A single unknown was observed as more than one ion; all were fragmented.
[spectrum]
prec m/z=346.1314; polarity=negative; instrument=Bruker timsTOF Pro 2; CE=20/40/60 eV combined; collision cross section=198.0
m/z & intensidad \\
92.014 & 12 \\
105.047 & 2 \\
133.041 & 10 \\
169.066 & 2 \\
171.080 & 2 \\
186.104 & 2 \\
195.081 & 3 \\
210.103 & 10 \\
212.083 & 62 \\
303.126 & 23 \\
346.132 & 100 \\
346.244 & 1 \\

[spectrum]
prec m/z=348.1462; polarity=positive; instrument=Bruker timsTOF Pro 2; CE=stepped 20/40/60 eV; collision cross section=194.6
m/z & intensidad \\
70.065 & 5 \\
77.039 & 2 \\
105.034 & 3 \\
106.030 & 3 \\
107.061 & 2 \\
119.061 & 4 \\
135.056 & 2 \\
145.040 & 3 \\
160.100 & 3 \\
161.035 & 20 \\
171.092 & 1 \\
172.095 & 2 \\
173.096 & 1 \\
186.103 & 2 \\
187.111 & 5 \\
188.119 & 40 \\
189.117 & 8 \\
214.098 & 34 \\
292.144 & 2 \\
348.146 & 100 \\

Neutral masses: 347.1387 from 346.1314 as [M-H]-, 347.1389 from 348.1462 as [M+H]+.
{"formula": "C19H17N5O2", "fragments": "from the [M-H]- precursor, 212.083 C12H10N3O-; 210.103 C13H12N3-; 133.041 C7H5N2O-", "smiles": "c1(-c2ccco2)cc(C(=O)Nc2ccc(-c3nc(C)c(C)[nH]3)cc2)n[nH]1", "name": "N-[4-(4,5-dimethyl-1H-imidazol-2-yl)phenyl]-5-(furan-2-yl)-1H-pyrazole-3-carboxamide"}
